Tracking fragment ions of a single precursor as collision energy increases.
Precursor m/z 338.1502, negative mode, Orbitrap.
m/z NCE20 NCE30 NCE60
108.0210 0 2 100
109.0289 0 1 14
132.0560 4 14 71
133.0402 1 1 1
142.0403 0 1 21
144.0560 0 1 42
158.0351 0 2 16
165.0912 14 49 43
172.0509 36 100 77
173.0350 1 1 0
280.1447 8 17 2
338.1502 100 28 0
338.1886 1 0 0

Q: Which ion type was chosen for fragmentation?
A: [M-H]-
Q: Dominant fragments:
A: 280.1447 C17H18N3O-; 172.0509 C9H6N3O-; 165.0912 C10H13O2-; 158.0351 C8H4N3O-; 144.0560 C8H6N3-; 142.0403 C8H4N3-; 132.0560 C7H6N3-; 109.0289 C6H5O2-
Q: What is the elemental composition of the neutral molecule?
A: C19H21N3O3
Q: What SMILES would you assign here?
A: CCCCOc1cccc(OCC(=O)Nc2nc3ccccc3[nH]2)c1
